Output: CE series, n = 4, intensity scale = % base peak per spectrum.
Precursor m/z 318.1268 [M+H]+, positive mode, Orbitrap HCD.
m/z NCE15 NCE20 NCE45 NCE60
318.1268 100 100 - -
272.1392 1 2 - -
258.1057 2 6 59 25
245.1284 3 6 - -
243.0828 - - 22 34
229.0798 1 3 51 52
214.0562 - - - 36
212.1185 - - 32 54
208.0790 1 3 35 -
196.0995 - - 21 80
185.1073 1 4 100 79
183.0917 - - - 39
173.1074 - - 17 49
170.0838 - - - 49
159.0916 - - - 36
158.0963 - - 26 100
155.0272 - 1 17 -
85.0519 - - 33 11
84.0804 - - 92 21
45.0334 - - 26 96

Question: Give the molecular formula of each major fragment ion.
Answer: 258.1057 C14H16N3S+, 229.0798 C13H13N2S+, 214.0562 C12H10N2S+, 212.1185 C13H14N3+, 196.0995 C13H12N2+, 185.1073 C12H13N2+, 183.0917 C12H11N2+, 170.0838 C11H10N2+
Question: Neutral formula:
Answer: C16H19N3O2S
Question: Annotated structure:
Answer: COCC(=O)Nc1c2c(nn1-c1ccc(C)cc1C)CSC2
